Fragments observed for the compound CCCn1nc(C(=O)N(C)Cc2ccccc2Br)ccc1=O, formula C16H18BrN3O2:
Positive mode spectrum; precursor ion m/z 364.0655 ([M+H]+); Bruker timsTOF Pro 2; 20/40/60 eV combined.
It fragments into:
m/z	Abund	assignment
89.040	51	C7H5+
90.047	79	C7H6+
168.965	999	C7H6Br+
322.019	73	C13H13BrN3O2+
364.066	400	C16H19BrN3O2+
Ion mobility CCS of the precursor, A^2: 174.8
